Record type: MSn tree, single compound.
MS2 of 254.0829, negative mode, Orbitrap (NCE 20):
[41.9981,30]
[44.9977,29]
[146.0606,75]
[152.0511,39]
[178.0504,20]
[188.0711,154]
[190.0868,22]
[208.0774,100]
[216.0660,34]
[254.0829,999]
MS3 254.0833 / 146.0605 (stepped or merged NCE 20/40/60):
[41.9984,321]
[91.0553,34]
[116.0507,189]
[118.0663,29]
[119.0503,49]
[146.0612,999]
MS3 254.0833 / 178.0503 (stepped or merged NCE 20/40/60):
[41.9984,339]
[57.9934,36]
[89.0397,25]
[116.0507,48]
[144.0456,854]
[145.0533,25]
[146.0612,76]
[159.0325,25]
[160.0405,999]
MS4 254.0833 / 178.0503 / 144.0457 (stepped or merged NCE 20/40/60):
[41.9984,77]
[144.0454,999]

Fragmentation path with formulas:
C12H13FNO4-, minus C3H5FO3 gives C9H8NO-
Ion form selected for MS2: [M-H]-. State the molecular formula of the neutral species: C12H14FNO4. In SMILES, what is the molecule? Cc1ccc(F)c(C(=O)NCC(C)(O)C(=O)O)c1.
